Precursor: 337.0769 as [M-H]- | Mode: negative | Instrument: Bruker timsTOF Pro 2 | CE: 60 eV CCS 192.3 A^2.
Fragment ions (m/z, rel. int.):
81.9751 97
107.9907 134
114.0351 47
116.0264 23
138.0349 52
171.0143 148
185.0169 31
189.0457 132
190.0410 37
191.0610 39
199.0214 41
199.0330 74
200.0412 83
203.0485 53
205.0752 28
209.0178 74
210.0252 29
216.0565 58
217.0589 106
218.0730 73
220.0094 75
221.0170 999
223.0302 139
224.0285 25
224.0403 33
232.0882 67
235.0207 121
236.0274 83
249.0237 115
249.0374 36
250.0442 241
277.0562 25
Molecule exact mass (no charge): 338.0837
Dominant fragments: 250.0442 C14H8N3S-, 249.0237 C13H5N4S-, 107.9907 C5H2NS-
Suggest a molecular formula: C17H14N4O2S
Deduced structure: c1(C#N)csc(C=Cc2cc(C(=O)O)c3cnn(C(C)C)c3n2)c1
